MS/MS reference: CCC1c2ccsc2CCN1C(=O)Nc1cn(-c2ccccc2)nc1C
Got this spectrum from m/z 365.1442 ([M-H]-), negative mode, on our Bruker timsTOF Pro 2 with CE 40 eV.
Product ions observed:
97.012 16 C5H5S-
131.062 100
137.030 7 C7H7NS-
137.043 9 C8H9S-
157.041 69
164.054 13 C9H10NS-
166.070 12 C9H12NS-
172.089 62 C10H10N3-
Ion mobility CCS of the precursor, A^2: 197.2
